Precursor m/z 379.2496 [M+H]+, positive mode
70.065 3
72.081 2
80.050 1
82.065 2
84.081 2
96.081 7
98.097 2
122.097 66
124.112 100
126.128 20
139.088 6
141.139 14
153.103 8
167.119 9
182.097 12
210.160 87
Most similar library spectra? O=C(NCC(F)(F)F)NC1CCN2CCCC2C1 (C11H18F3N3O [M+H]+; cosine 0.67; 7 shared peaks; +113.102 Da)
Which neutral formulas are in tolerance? C23H30N4O (+1.0 ppm), C20H31FN4O2 (-2.1 ppm), C15H34N6O3S (+2.7 ppm), C18H30F4N4 (+4.4 ppm), C15H31FN6O4 (+8.6 ppm); 29 CHNOPSFCl formulas within 10 ppm
Suggest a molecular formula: C23H30N4O
Which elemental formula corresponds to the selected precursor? C23H31N4O+
Index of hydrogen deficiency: 11
Enter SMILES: O=C(CN1CC=C(c2c[nH]c3ccccc23)CC1)NC1CCN(C2CC2)CC1
Which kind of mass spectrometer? Bruker timsTOF Pro 2
CE: 40 eV
CCS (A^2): 206.1
